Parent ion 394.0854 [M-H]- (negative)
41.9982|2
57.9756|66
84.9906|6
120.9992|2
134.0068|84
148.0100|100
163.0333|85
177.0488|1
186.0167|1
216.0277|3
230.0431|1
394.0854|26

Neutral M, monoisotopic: 395.0915. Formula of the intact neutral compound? C18H16F3N3O2S. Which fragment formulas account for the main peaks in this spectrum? 163.0333 C8H7N2S-; 148.0100 C7H4N2S-; 134.0068 C7H4NS-; 84.9906 CF3O-. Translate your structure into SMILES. CN(CC(=O)NCc1ccc(OC(F)(F)F)cc1)c1nc2ccccc2s1. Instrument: Orbitrap ID-X, MSn scans merged into one pseudo-MS2. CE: stepped or merged NCE 20/30/40/60.
